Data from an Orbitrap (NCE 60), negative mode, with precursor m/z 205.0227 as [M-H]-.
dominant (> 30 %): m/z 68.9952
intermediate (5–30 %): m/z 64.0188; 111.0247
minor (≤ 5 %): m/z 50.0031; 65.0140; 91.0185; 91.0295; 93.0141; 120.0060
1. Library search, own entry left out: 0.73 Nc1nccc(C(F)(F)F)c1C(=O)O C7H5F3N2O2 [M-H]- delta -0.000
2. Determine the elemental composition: C7H5F3N2O2
3. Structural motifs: carboxylic acid, pyrimidine, trifluoromethyl
4. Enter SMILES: Cc1cc(C(=O)O)nc(C(F)(F)F)n1
5. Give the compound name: 6-methyl-2-(trifluoromethyl)pyrimidine-4-carboxylic acid
